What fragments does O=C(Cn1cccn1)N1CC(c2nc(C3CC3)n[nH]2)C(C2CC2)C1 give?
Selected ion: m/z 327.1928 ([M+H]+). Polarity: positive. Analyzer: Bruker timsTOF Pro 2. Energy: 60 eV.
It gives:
STRONG: 81.0451
MEDIUM: 94.0656 106.0660 110.0719 110.0969 122.0717 122.0973 123.0795 136.0877 148.0877 160.0878 162.1036 174.1029 186.1037 189.1160 190.1353
Collision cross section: 174.8
